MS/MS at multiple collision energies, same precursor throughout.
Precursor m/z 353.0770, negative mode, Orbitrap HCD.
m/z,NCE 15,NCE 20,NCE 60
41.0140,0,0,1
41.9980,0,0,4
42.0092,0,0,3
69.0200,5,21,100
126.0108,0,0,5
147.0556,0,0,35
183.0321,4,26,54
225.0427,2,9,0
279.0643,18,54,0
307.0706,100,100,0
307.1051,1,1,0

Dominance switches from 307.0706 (C12H12ClN6O2-) to 69.0200 (CHN4-) across the collision energy range.
- In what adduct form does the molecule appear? [M+HCOO]-
- What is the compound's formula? C12H13ClN6O2
- Structure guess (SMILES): CNC(=O)c1cc(NC(=O)CCn2cnnn2)ccc1Cl
